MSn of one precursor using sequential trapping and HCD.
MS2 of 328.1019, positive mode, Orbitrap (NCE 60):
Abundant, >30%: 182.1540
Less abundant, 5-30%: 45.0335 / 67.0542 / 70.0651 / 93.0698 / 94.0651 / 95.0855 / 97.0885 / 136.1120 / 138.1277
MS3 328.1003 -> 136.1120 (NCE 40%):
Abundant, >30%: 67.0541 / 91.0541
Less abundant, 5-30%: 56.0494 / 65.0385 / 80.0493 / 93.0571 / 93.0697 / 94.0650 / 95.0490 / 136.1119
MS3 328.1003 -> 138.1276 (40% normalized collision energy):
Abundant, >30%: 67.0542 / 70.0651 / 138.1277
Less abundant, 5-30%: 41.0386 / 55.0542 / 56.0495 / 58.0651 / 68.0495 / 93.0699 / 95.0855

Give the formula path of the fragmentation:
C14H23BrN3O+ -(C5H9BrN2O)-> C9H14N+
C14H23BrN3O+ -(C5H7BrN2O)-> C9H16N+
Adduct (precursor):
[M+H]+
Which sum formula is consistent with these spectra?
C14H22BrN3O
Putative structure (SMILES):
CCOCCN1C2CCC1CC(n1cc(Br)cn1)C2
